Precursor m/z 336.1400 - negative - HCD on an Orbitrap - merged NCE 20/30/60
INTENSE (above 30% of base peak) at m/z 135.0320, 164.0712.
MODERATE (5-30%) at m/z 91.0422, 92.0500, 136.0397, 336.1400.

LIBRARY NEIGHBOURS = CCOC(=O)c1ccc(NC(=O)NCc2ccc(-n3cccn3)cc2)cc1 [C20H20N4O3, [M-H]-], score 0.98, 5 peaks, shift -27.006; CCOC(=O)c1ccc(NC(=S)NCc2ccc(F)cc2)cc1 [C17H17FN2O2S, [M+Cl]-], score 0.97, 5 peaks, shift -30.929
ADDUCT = [M-H]-
CANDIDATE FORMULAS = C16H21ClFN5 (+1.0 ppm), C13H21F6NO2 (-1.1 ppm), C15H28ClNO3S (-1.7 ppm), C16H23N3O3S (+3.7 ppm); 23 CHNOPSFCl formulas within 5 ppm
FORMULA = C16H23N3O3S
FRAGMENTS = 164.0712 C9H10NO2-; 136.0397 C7H6NO2-; 135.0320 C7H5NO2-; 92.0500 C6H6N-; 91.0422 C6H5N-
SMILES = CCOC(=O)c1ccc(NC(=S)NCCN2CCOCC2)cc1
